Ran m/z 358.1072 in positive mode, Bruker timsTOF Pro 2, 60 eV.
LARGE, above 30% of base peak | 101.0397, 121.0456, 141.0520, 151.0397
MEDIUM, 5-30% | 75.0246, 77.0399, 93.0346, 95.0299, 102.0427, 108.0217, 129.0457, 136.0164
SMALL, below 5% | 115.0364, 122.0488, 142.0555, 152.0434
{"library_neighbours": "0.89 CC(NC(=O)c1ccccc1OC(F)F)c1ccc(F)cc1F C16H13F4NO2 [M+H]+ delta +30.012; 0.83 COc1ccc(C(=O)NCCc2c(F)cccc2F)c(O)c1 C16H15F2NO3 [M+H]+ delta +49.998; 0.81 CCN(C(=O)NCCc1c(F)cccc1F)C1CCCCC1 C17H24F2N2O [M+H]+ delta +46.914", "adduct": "[M+H]+", "formula": "C17H15F4NO3", "fragments": "151.0397 C8H7O3+", "smiles": "COc1cccc(C(=O)NC(C)c2ccc(F)cc2F)c1OC(F)F"}
